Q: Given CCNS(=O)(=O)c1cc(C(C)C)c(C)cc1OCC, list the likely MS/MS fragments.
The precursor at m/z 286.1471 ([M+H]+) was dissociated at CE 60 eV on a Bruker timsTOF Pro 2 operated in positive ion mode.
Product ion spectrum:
mz 182.041 intens 5
mz 165.038 intens 5
mz 135.027 intens 6
mz 134.073 intens 20
mz 133.065 intens 38
mz 121.065 intens 4
mz 120.093 intens 5
mz 119.087 intens 7
mz 119.050 intens 5
mz 117.070 intens 7
mz 115.055 intens 20
mz 105.071 intens 100
mz 103.055 intens 22
mz 91.055 intens 55
mz 79.056 intens 22
mz 77.040 intens 27
CCS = 241.7
